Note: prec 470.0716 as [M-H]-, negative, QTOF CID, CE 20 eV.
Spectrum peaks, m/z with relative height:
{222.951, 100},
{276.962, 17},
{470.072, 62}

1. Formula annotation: C22H22BrN3O4
2. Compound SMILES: CCOc1cc2c(cc1NC(=O)CCn1cnc3ccc(Br)cc3c1=O)OC(C)C2
